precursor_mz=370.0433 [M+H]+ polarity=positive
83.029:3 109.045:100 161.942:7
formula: C15H13ClFN3O3S
fragments: 109.045 C7H6F+
rdbe: 10
smiles: O=C(NC1CCN(Cc2ccc(F)cc2)C1=O)c1snc(O)c1Cl
instrument: Bruker timsTOF Pro 2
collision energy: 40 eV
ccs: 182.9
